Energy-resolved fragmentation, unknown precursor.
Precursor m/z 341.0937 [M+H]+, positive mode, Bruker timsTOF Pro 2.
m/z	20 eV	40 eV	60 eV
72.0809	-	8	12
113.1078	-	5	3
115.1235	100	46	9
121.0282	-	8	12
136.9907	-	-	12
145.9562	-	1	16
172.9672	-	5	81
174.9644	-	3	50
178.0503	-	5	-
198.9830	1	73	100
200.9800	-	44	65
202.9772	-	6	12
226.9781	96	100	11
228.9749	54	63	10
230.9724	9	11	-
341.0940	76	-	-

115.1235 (C6H15N2+) dominates at low energy and 198.9830 (C8H5Cl2N2+) at high energy.
Formula	C15H18Cl2N4O
Smiles	CC1CN(C)CCN1C(=O)Cc1cn2cc(Cl)cc(Cl)c2n1
Name	2-{6,8-dichloroimidazo[1,2-a]pyridin-2-yl}-1-(2,4-dimethylpiperazin-1-yl)ethan-1-one
